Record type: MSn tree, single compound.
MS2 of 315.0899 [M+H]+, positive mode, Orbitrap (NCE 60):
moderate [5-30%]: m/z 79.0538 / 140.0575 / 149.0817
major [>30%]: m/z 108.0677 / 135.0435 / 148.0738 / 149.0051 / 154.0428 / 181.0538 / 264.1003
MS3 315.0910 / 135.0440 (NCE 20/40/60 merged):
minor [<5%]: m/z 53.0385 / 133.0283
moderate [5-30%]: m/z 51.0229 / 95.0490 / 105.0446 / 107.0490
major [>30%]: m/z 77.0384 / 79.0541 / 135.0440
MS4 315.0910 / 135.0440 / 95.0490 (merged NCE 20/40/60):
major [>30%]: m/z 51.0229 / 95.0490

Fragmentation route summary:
C15H15N4O2S+, minus C7H8N4S gives C8H7O2+, minus C2O gives C6H7O+
{"formula": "C15H14N4O2S", "smiles": "Cc1cc(C)n2nc(SCc3ccccc3C(=O)O)nc2n1"}
